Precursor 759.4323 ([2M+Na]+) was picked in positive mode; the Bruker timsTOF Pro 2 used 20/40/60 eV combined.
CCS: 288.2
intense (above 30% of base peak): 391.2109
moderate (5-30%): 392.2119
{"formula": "C21H28N4O2", "fragments": "391.2109 C21H28N4NaO2+"}
